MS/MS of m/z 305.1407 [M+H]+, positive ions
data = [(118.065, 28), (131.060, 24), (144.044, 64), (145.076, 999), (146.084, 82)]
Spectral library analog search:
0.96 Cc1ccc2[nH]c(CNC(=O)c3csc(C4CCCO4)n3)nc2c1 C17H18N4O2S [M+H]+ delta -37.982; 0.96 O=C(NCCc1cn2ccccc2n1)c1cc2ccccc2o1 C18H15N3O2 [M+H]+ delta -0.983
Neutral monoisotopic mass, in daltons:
304.1324
Assigned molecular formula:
C18H16N4O
What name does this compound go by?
N-[(1-METHYL-1H-1,3-BENZODIAZOL-5-YL)METHYL]-1H-INDOLE-6-CARBOXAMIDE
In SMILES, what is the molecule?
Cn1cnc2cc(CNC(=O)c3ccc4cc[nH]c4c3)ccc21
MS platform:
Orbitrap ID-X
CE:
NCE 60
